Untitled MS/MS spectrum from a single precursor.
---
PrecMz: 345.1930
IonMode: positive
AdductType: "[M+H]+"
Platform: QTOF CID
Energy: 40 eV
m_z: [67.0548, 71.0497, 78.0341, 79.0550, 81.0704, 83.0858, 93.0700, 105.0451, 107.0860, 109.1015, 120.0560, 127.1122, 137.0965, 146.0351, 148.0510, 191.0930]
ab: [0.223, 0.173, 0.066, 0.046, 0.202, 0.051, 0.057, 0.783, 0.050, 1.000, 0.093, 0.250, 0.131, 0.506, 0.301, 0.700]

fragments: 191.0930 C9H11N4O+; 148.0510 C7H6N3O+; 146.0351 C7H4N3O+; 127.1122 C8H15O+; 109.1015 C8H13+; 81.0704 C6H9+; 71.0497 C4H7O+; 67.0548 C5H7+
formula: C18H24N4O3
smiles: O1CCCC(C(=O)N(C)Cc2nc(-c3cccnc3)no2)C1C(C)C
name: rac-(2R,3R)-N-methyl-2-(propan-2-yl)-N-{[3-(pyridin-3-yl)-1,2,4-oxadiazol-5-yl]methyl}oxane-3-carboxamide
